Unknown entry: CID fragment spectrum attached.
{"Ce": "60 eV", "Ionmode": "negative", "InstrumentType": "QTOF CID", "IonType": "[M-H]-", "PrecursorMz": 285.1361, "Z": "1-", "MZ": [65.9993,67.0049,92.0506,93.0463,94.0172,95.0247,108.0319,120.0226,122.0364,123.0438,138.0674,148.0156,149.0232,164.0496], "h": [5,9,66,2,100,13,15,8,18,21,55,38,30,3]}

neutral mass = 286.1430
precursor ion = C15H17N4O2-
fragments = 138.0674 C6H8N3O-; 94.0172 C4H2N2O-; 92.0506 C6H6N-
formula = C15H18N4O2
rdbe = 9
groups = amide; aniline nitrogen; benzene ring; pyrimidine
smiles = CCOc1cc(N(C)CC(=O)Nc2ccccc2)ncn1
